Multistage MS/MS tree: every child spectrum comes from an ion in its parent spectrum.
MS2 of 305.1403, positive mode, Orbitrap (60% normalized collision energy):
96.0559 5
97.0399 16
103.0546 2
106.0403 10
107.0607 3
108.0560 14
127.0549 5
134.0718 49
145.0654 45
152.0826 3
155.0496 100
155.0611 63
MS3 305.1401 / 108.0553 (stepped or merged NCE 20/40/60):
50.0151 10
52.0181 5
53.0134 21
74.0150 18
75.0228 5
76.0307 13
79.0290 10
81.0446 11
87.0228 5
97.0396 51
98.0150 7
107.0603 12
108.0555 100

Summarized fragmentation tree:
C18H17N4O+, minus C13H11NO gives C5H6N3+
Question: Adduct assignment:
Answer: [M+H]+
Question: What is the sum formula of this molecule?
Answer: C18H16N4O
Question: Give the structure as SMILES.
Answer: O=C(c1cccc2ccccc12)N1CC(Nc2ncccn2)C1
